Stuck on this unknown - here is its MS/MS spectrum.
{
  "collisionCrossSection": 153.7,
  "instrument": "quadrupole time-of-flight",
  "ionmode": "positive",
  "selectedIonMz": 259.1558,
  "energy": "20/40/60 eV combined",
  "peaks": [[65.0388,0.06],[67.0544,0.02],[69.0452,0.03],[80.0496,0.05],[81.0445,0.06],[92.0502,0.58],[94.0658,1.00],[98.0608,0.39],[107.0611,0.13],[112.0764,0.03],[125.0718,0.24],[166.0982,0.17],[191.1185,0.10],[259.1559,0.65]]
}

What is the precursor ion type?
[M+H]+
Neutral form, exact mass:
258.1481
Which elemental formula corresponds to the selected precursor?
C14H19N4O+
For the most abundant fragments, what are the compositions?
191.1185 C11H15N2O+; 166.0982 C8H12N3O+; 125.0718 C6H9N2O+; 107.0611 C6H7N2+; 98.0608 C5H8NO+; 94.0658 C6H8N+; 92.0502 C6H6N+; 81.0445 C4H5N2+
Composition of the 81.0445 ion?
C4H5N2+
What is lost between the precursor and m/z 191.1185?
C3H4N2
Which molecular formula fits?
C14H18N4O
Sum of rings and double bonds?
8
Detected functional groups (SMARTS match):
tertiary amine; pyridine; morpholine; pyrazole
Canonical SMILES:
c1cncc(CN2CCOC(Cn3cccn3)C2)c1
